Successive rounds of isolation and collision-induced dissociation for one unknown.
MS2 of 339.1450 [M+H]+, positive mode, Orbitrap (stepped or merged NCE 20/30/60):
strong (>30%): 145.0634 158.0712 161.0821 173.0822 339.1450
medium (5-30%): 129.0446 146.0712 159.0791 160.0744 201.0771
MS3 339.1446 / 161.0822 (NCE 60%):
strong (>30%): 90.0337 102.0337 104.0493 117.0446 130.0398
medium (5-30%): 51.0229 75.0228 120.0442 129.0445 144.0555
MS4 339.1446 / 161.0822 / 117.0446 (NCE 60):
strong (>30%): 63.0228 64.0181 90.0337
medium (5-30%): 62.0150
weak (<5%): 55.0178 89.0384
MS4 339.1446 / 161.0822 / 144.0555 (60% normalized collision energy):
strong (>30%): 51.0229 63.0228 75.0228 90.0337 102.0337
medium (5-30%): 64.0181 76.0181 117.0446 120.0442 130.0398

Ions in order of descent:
C18H19N4O3+, minus C10H10O3 gives C8H9N4+, minus CH4N2 gives C7H5N2+
C18H19N4O3+, minus C10H10O3 gives C8H9N4+, minus H3N gives C8H6N3+
Formula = C18H18N4O3
Smiles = CCOc1ccccc1OCC(=O)NN=C1N=C(N)c2ccccc21
